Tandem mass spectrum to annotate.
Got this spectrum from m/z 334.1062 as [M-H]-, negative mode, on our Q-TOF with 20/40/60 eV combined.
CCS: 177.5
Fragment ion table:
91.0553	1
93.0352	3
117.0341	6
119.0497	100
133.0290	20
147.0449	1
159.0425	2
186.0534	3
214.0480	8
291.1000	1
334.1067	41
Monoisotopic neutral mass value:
335.1133
Interpret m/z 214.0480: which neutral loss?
C8H8O
Molecular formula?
C18H16F3NO2
Can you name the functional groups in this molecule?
amide; benzene ring; trifluoromethyl
What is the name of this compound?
N-{[2-methyl-4-(trifluoromethyl)phenyl]methyl}-2,3-dihydro-1-benzofuran-3-carboxamide
What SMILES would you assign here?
C(=O)(NCc1ccc(C(F)(F)F)cc1C)C1COc2ccccc21
